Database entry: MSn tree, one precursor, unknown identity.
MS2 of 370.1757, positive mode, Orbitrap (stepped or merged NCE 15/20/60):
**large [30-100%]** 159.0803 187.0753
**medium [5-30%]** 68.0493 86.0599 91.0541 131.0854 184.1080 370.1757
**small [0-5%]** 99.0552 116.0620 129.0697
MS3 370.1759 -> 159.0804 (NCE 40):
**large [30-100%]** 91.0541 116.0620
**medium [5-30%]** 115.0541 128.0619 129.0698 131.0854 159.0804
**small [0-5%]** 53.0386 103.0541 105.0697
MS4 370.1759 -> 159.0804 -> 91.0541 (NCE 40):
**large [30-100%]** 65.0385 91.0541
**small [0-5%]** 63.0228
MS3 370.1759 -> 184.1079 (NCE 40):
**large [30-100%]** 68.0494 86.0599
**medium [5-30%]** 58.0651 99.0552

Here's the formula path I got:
C20H24N3O4+ -(C9H13N3O3)-> C11H11O+
C20H24N3O4+ -(C12H10O2)-> C8H14N3O2+
Adduct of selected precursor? [M+H]+. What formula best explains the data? C20H23N3O4. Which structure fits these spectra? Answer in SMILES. CCc1nnc(C2CC(O)CN2C(=O)Cc2coc3cc(C)c(C)cc23)o1.
